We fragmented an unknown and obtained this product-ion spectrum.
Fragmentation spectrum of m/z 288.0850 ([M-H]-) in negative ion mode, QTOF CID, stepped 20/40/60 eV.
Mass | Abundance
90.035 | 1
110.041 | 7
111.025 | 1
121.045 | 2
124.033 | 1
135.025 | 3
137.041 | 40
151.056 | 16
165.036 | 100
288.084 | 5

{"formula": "C16H13F2NO2", "smiles": "c1cc2c(cc1F)CC(C(=O)Nc1cccc(F)c1)CO2"}
